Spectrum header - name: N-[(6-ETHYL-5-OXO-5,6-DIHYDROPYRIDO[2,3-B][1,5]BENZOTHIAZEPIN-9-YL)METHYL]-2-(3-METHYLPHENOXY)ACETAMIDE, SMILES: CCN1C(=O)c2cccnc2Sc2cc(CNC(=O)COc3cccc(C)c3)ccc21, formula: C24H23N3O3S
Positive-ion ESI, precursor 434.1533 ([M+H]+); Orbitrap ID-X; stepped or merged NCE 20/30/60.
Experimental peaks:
198.037 895; 213.048 72; 226.032 67; 229.043 160; 241.043 242; 257.074 774; 269.074 999; 434.153 592
